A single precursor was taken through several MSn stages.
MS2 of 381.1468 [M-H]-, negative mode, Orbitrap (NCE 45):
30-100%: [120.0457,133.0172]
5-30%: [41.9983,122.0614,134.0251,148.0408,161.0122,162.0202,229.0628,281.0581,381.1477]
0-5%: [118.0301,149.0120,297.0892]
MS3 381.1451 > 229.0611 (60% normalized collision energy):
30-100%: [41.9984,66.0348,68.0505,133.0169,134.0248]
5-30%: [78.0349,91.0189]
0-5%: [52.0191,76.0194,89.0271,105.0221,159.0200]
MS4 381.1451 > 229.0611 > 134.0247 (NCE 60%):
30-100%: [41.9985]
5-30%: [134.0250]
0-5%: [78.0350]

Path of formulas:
C21H21N2O5- -(C9H12O2)-> C12H9N2O3- -(C5H5NO)-> C7H4NO2-
{"formula": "C21H22N2O5", "smiles": "COc1ccccc1CN(CC1CCCO1)C(=O)c1cccc2[nH]c(=O)oc12"}
